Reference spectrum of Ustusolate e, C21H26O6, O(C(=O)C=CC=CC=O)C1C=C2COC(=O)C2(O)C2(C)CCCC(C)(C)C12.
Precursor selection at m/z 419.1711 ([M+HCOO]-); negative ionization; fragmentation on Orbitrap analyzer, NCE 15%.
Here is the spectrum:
44.9978:0.60
81.0343:0.06
125.0241:1.00
263.1273:0.02
419.1679:0.05
